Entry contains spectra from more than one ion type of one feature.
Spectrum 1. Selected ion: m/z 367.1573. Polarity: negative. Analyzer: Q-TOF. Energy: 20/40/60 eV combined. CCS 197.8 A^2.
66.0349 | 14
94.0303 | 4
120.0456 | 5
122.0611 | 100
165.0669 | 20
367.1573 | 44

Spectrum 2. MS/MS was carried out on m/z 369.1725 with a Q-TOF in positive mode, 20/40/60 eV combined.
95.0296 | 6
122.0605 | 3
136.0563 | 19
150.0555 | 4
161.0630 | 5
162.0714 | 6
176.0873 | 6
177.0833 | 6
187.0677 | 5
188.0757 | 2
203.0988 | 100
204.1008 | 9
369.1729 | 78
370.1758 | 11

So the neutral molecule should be 368.1646 from 367.1573 as [M-H]-; 368.1652 from 369.1725 as [M+H]+.
Based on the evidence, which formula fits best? C20H21FN4O2. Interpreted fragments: from the [M+H]+ precursor, 203.0988 C12H12FN2+, 187.0677 C11H8FN2+, 177.0833 C10H10FN2+, 150.0555 C8H8NO2+, 95.0296 C6H4F+. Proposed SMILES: Cc1c(C(C)NC(=O)c2onc3c2CCCC3)cnn1-c1ccc(F)cc1.
